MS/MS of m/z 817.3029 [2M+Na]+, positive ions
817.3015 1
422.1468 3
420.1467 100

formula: C20H23N5O2S
fragments: 420.1467 C20H23N5NaO2S+
instrument: Bruker timsTOF Pro 2
collision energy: 20 eV
ccs: 280.6
